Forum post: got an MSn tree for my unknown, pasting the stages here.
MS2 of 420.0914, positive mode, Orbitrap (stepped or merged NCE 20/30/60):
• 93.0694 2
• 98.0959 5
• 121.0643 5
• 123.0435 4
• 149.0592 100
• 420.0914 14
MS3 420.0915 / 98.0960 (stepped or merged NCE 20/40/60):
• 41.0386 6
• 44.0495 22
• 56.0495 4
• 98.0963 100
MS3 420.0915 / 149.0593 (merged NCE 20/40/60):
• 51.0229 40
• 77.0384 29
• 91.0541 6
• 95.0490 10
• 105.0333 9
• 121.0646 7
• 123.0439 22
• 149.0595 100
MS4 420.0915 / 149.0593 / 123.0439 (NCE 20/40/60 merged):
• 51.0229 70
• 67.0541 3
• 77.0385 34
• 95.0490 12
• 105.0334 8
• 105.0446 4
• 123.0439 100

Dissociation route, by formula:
C19H23BrN3O3+, minus C13H11BrN2O3 gives C6H12N+
C19H23BrN3O3+, minus C10H14BrN3O gives C9H9O2+, minus C2H2 gives C7H7O2+
By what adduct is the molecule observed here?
[M+H]+
What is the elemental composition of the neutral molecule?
C19H22BrN3O3
Please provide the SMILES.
Brc1cnc(OCC2CCCN(Cc3ccc4c(c3)OCCO4)C2)nc1
